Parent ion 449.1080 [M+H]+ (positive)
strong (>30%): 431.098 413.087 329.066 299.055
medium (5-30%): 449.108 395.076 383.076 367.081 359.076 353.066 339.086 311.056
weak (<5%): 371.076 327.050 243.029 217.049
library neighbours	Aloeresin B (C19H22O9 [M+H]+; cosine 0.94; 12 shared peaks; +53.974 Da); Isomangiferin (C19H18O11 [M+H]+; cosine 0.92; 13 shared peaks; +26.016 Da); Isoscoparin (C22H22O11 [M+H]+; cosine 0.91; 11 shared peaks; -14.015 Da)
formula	C21H20O11
fragments	431.098 C21H19O10+; 413.087 C21H17O9+; 383.076 C20H15O8+; 329.066 C17H13O7+; 299.055 C16H11O6+
class	Flavonoid glycosides
np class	Shikimates and Phenylpropanoids > Flavonoids > Flavones
smiles	O=c1cc(-c2ccc(O)c(O)c2)oc2c(C3OC(CO)C(O)C(O)C3O)c(O)cc(O)c12
name	Orientin
reported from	Passiflora incarnata, Vitex polygama, Trollius chinensis and 90 more
instrument	Orbitrap ID-X
collision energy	NCE 30%
